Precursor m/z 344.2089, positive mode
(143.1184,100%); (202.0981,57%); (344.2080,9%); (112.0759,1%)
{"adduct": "[M+H]+", "formula": "C18H25N5O2", "smiles": "CNC(=O)C1CCCN(C(=O)NCCCc2nc3ccccc3[nH]2)C1", "instrument": "Bruker timsTOF Pro 2", "collision_energy": "20 eV", "ccs": "184.9"}
